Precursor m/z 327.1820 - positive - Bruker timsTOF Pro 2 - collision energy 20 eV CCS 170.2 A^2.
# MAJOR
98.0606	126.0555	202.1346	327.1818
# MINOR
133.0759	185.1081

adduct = [M+H]+
candidate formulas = C18H22N4O2 (+1.4 ppm), C14H28ClFN2O3 (-7.7 ppm), C11H27N4O5P (+8.6 ppm); 34 CHNOPSFCl formulas within 10 ppm
formula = C18H22N4O2
fragments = 202.1346 C12H16N3+, 126.0555 C6H8NO2+, 98.0606 C5H8NO+
rdbe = 10
name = 1-[2-oxo-2-(3-{1H-pyrrolo[2,3-b]pyridin-3-yl}piperidin-1-yl)ethyl]pyrrolidin-2-one
smiles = C1C(c2c[nH]c3ncccc23)CCCN1C(=O)CN1CCCC1=O
